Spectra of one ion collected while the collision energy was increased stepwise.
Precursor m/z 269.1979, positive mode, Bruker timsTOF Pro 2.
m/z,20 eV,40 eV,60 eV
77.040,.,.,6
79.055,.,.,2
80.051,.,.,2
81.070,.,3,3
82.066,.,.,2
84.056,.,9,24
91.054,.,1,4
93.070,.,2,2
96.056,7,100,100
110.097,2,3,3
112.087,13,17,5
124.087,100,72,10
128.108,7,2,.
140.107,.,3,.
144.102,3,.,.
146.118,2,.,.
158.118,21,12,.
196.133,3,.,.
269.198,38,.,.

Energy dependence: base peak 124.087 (C6H10N3+) at low CE -> 96.056 (C4H6N3+) at high CE.
Which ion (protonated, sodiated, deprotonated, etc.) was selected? [M+H]+. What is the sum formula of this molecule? C13H24N4O2. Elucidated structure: CCn1nnc(C)c1CN1CCCCC1(CO)CO.
